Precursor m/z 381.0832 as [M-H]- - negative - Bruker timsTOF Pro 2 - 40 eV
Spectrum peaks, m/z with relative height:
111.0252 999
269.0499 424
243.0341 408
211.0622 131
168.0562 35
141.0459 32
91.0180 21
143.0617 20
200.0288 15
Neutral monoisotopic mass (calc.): 382.0900. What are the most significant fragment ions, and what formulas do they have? 269.0499 C13H9N4OS-; 243.0341 C11H7N4OS-; 211.0622 C11H7N4O-; 111.0252 C6H4FO-. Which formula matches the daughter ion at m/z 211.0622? C11H7N4O-. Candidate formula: C19H15FN4O2S. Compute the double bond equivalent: 14. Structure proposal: c1(OCCSc2nc3c(cnn3-c3ccccc3)c(=O)[nH]2)ccccc1F.
